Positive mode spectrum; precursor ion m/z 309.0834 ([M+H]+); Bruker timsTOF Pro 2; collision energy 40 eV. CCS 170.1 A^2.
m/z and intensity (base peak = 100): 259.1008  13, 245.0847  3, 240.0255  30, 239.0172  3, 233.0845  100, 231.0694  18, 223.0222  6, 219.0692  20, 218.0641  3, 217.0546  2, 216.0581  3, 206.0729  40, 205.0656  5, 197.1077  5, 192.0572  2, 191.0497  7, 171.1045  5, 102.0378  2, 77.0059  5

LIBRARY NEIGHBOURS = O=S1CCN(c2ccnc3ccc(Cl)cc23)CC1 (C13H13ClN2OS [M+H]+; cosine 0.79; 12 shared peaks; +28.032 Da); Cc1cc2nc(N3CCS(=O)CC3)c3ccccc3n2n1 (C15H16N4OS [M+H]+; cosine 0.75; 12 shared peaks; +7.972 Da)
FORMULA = C15H17ClN2OS
FRAGMENTS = 233.0845 C13H14ClN2+; 231.0694 C13H12ClN2+; 219.0692 C12H12ClN2+
RDBE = 8
GROUPS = benzene ring; pyridine; aryl chloride
SMILES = Cc1cc(N2CCS(=O)CC2)c2cc(Cl)cc(C)c2n1
